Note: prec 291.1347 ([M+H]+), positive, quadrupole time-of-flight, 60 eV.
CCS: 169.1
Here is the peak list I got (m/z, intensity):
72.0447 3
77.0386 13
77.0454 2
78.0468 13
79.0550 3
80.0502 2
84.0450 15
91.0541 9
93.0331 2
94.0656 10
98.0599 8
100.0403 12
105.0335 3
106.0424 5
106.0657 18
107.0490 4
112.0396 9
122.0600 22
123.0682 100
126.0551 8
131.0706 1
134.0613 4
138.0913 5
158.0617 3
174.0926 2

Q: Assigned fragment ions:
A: 123.0682 C7H9NO+, 122.0600 C7H8NO+, 106.0657 C7H8N+, 100.0403 C4H6NO2+, 94.0656 C6H8N+, 84.0450 C4H6NO+, 78.0468 C6H6+, 77.0386 C6H5+
Q: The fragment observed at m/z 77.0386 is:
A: C6H5+
Q: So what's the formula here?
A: C15H18N2O4
Q: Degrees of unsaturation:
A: 8
Q: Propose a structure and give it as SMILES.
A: COc1ccc(C)cc1NC(=O)CCN1C(=O)CCC1=O
